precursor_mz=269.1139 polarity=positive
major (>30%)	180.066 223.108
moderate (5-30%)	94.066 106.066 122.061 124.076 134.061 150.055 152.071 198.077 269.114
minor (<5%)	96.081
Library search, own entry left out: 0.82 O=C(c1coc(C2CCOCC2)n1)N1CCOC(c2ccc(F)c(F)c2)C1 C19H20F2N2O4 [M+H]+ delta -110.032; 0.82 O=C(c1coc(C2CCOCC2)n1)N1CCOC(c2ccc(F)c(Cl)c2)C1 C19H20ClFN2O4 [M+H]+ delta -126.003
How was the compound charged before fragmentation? [M+H]+
Neutral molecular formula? C12H16N2O5
Give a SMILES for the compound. CC(NC(=O)c1coc(C2CCOCC2)n1)C(=O)O
MS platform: Bruker timsTOF Pro 2
Which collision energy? 20/40/60 eV combined
CCS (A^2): 165.5
